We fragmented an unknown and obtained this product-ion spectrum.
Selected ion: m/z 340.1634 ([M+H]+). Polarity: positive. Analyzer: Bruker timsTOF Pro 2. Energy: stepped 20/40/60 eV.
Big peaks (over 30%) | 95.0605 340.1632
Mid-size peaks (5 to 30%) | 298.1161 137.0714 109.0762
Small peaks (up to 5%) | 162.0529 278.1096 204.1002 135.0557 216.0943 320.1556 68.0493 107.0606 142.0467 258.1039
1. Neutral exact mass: 339.1558
2. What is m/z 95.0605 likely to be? C5H7N2+
3. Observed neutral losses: C3H6 (propene) to 298.1161
4. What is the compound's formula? C17H20F3N3O
5. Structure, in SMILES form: CC(C)N(C(=O)CCc1cnn(C)c1)c1cccc(C(F)(F)F)c1
